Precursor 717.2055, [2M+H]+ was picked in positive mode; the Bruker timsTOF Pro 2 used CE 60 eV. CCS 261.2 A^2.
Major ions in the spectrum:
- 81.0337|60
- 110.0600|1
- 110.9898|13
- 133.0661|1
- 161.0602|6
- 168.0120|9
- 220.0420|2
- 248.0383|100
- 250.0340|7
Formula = C18H18N2O4S
Fragments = 248.0383 C12H10NO3S+, 110.9898 C5H3OS+, 81.0337 C5H5O+
Smiles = N(C)(Cc1ccco1)C(=O)c1ccc(C(=O)N(C)Cc2ccco2)s1
Name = N2,N5-bis[(furan-2-yl)methyl]-N2,N5-dimethylthiophene-2,5-dicarboxamide
